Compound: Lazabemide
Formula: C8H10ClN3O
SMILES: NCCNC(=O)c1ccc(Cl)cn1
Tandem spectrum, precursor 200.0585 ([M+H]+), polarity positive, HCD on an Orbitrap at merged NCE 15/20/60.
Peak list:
DOMINANT (over 30%) at m/z 130.005 139.006 183.032.
INTERMEDIATE (5 to 30%) at m/z 45.033 182.048 200.059.
MINOR (up to 5%) at m/z 44.049 111.995.
